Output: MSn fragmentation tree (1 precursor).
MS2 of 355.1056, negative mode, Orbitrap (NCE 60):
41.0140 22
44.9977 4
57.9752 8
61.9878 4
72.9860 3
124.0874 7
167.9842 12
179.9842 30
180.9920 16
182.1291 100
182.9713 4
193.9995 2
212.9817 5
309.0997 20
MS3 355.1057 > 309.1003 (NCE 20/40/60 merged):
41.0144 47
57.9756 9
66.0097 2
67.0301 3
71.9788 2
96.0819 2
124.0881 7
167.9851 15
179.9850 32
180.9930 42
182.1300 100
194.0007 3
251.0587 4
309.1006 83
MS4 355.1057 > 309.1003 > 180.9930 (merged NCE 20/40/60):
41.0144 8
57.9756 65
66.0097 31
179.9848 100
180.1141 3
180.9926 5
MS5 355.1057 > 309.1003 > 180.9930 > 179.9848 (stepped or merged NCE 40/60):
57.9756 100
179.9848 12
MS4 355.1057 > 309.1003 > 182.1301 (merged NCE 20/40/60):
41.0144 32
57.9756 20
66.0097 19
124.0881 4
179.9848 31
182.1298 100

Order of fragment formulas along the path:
C12H18F3N4O3S- -(CH2O2)-> C11H16F3N4OS-
Precursor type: [M+HCOO]-
What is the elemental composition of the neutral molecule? C11H17F3N4OS
Enter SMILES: CC1(C)CN(CCNc2nc(C(F)(F)F)ns2)CCO1
